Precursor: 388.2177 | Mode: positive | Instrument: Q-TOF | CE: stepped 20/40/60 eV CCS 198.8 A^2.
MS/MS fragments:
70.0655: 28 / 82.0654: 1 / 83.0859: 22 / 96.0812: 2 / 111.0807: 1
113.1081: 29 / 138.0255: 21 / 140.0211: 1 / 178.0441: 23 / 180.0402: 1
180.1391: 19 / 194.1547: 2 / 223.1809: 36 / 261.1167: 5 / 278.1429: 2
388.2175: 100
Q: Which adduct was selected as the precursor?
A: [M+H]+
Q: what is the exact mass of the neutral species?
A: 387.2093
Q: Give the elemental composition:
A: C20H29N5OS
Q: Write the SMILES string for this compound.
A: N(C(=O)C1CCCCC1)C1CCN(Cc2nc(-c3cnn(C)c3)cs2)CC1
Q: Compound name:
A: N-(1-{[4-(1-methyl-1H-pyrazol-4-yl)-1,3-thiazol-2-yl]methyl}piperidin-4-yl)cyclohexanecarboxamide
